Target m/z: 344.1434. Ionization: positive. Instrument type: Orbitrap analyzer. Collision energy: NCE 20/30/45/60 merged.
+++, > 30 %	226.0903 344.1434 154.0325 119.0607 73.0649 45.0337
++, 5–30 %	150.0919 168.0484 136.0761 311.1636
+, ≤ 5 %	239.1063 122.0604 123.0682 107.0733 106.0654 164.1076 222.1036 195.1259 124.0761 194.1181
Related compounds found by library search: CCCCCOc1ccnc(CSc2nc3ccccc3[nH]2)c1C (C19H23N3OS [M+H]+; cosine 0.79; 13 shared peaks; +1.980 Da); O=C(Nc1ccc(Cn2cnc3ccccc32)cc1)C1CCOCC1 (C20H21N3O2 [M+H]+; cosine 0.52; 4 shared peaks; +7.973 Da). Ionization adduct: [M+H]+. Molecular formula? C18H21N3O2S. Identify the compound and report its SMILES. COCCCOc1ccnc(CSc2nc3ccccc3[nH]2)c1C.
